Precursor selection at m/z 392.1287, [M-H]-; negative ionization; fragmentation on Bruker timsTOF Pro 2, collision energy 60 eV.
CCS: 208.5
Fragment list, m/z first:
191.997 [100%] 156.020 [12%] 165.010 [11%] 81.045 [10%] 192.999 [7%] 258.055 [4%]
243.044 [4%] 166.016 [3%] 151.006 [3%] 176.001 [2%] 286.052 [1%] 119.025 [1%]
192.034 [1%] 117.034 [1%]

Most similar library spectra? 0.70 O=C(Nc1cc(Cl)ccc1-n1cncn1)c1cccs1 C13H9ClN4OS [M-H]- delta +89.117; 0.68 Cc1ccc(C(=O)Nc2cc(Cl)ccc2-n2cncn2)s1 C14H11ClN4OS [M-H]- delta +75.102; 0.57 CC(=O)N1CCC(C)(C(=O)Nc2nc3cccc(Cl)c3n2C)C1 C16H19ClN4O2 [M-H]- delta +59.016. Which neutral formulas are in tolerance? C21H20ClN5O (+0.9 ppm), C26H19NO3 (-1.3 ppm), C14H29Cl2NO7 (+9.8 ppm); 131 CHNOPSFCl formulas within 10 ppm. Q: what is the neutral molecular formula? C21H20ClN5O. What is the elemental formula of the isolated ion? C21H19ClN5O-. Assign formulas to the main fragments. 258.055 C12H9ClN5-; 191.997 C8H3ClN3O-; 156.020 C8H2N3O-; 151.006 C7H4ClN2-; 81.045 C4H5N2-. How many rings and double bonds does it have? 14. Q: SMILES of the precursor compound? CCn1nc(C)cc1C(=O)Nc1nc2cccc(Cl)c2n1Cc1ccccc1.
